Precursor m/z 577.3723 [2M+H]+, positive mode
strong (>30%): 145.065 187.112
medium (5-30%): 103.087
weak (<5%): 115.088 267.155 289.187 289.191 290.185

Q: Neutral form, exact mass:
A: 288.1838
Q: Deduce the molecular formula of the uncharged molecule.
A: C17H24N2O2
Q: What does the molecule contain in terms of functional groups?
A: amide, secondary amine, benzene ring, furan
Q: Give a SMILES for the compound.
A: CCCCc1oc2ccccc2c1CNCC(=O)N(C)C
Q: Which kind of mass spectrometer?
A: Bruker timsTOF Pro 2
Q: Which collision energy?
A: 40 eV
Q: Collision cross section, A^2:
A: 239.0
